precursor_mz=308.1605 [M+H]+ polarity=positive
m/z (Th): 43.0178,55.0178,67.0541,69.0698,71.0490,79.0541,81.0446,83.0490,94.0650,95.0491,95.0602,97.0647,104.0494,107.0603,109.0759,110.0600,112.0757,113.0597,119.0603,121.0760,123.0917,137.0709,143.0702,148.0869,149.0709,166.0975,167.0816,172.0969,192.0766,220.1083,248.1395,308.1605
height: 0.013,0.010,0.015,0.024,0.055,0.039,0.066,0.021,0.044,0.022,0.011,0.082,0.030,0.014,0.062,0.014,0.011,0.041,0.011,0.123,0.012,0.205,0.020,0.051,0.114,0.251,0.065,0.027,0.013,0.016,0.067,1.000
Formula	C15H21N3O4
Smiles	C1CC(C(=O)NC2(CC(=O)O)CCCOC2)Cn2cncc21
Instrument	Orbitrap ID-X
Collision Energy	stepped or merged NCE 20/45/60
